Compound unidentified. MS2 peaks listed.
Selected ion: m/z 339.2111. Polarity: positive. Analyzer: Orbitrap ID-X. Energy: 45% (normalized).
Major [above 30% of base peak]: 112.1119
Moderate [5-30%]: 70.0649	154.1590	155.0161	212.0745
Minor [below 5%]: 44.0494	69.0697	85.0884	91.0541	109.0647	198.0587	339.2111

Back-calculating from [M+H]+, 339.2111 - 1.0073 yields a neutral mass of 338.2038 Da.
With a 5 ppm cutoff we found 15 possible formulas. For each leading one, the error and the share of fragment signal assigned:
C11H30N8S2 +1.0 ppm, 97%
C13H25F3N6O -1.1 ppm, 85%
C16H24F2N6 +2.3 ppm, 98%
C18H30N2O2S +3.0 ppm, 100%
C10H26N8O5 +3.6 ppm, 93%
No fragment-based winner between C18H30N2O2S and C16H24F2N6; C18H30N2O2S is assigned (+3.0 ppm, RDBE 5).
Observed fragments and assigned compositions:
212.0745 C10H14NO2S+, loss of C8H17N
155.0161 C7H7O2S+, loss of C11H24N2
154.1590 C10H20N+, loss of C8H11NO2S
112.1119 C7H14N+, loss of C11H17NO2S
70.0649 C4H8N+, loss of C14H23NO2S
Interpreted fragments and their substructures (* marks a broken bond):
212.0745 *C(C)N(C)S(=O)(=O)c1cccc(C)c1
155.0161 *S(=O)(=O)c1cccc(C)c1
154.1590 *C(C)CCN1CCC(C)CC1
112.1119 *CN1CCC(C)CC1
To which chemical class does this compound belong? Benzene and substituted derivatives / Benzenesulfonamides
The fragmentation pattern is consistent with Cc1cccc(S(=O)(=O)N(C)C(C)CCN2CCC(C)CC2)c1, formula C18H30N2O2S.
